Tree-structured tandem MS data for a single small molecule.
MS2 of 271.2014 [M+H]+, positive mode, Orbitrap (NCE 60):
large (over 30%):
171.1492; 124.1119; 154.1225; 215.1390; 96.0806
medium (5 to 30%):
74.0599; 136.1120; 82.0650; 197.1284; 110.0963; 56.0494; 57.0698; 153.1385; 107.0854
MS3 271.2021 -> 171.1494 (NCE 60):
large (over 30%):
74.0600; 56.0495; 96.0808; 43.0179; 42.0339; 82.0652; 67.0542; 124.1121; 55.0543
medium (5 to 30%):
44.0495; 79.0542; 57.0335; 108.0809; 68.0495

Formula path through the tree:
C14H27N2O3+ -(C5H8O2)-> C9H19N2O+
FORMULA	C14H26N2O3
SMILES	CC1OCC2(CCNCC2)C1NC(=O)OC(C)(C)C
